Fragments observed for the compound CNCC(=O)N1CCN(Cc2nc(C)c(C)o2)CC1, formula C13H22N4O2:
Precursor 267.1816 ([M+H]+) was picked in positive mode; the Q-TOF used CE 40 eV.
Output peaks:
-----
70.067 (33) = C4H8N+
84.070 (68) = C4H8N2+
87.093 (128) = C4H11N2+
97.077 (36) = C5H9N2+
99.093 (905) = C5H11N2+
101.108 (37) = C5H13N2+
110.061 (1000) = C6H8NO+
196.145 (35) = C10H18N3O+
-----
Collision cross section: 158.6
